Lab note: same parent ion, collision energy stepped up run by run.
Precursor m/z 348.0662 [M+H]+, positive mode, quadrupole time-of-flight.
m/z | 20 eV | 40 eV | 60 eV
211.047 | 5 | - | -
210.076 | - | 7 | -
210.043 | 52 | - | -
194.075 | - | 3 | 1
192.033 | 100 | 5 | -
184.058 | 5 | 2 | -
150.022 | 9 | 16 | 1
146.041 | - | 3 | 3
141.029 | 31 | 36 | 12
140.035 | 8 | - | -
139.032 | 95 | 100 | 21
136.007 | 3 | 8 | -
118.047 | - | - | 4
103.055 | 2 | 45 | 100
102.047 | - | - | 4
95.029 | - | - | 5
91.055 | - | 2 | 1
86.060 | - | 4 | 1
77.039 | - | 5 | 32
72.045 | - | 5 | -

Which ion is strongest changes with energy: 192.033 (C6H10NO4S+) at the low end, 103.055 (C8H7+) at the high end.
Question: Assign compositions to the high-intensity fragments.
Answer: 210.043 C6H12NO5S+; 192.033 C6H10NO4S+; 150.022 C4H8NO3S+; 139.032 C8H8Cl+; 103.055 C8H7+; 77.039 C6H5+
Question: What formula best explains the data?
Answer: C14H18ClNO5S
Question: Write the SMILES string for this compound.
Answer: CC(c1ccc(Cl)cc1)N(C)C(=O)CS(=O)(=O)C(C)C(=O)O
